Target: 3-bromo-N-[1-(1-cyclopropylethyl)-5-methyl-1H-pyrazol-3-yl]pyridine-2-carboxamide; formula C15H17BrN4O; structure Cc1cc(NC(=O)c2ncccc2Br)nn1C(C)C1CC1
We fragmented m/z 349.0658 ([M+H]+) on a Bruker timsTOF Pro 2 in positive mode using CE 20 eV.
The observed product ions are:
[183.9402 : 4.4 C6H3BrNO+; 192.1137 : 11.4 C10H14N3O+; 201.0781 : 5.4 C10H9N4O+; 262.9938 : 14.2 C10H8BrN4+; 281.0039 : 100.0 C10H10BrN4O+; 331.0564 : 11.9 C15H16BrN4+; 349.0666 : 52.1 C15H18BrN4O+]
CCS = 174.1
